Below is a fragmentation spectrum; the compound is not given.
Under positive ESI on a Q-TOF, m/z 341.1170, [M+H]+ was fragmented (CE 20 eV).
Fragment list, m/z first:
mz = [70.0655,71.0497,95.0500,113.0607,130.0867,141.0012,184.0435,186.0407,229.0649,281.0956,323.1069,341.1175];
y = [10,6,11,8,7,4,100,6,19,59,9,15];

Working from [M+H]+: M = 341.1170 - 1.0073 = 340.1097 Da.
10 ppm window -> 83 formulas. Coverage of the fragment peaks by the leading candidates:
C13H14F2N6O3 +0.5 ppm, 100%
C15H20N2O5S +1.3 ppm, 100%
C13H22F2N2O2S2 +1.9 ppm, 100%
Product-ion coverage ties C15H20N2O5S with C13H14F2N6O3; formula assigned as C15H20N2O5S (+1.3 ppm, RDBE 7).
Peak-by-peak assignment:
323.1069 C15H19N2O4S+, loss of water (H2O)
281.0956 C13H17N2O3S+, loss of acetic acid (C2H4O2)
229.0649 C9H13N2O3S+, loss of C6H8O2
184.0435 C8H10NO2S+, loss of C7H11NO3
130.0867 C6H12NO2+, loss of C9H9NO3S
113.0607 C6H9O2+, loss of C9H12N2O3S
95.0500 C6H7O+, loss of C9H14N2O4S
71.0497 C4H7O+, loss of C11H14N2O4S
70.0655 C4H8N+, loss of C11H13NO5S
Match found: C15H20N2O5S / CC(NS(=O)(=O)c1ccccc1)C(=O)NC(CC(=O)O)C1CC1
